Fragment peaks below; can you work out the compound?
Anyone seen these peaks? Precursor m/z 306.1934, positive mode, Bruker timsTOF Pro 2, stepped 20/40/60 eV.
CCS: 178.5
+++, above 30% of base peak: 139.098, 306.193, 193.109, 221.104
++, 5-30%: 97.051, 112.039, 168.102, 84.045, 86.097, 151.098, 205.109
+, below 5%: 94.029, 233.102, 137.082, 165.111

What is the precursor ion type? [M+H]+. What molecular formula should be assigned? C15H23N5O2. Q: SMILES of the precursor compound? CC(C)CN1CC(C(=O)N2CC(C)Cn3ncnc32)CC1=O.
